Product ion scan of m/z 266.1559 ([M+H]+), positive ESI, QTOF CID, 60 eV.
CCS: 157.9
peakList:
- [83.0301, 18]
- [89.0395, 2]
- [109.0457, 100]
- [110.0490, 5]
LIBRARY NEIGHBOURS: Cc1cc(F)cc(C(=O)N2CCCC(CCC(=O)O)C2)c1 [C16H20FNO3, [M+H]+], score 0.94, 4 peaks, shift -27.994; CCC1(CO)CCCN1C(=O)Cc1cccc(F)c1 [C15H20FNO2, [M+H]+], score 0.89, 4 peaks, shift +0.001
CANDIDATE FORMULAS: C15H20FNO2 (+3.1 ppm), C18H19NO (+7.4 ppm), C10H23N3O3S (+9.8 ppm); 9 CHNOPSFCl formulas within 10 ppm
FORMULA: C15H20FNO2
PRECURSOR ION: C15H21FNO2+
FRAGMENTS: 109.0457 C7H6F+
SMILES: CC(CN1CCCCC1C(=O)O)c1ccc(F)cc1
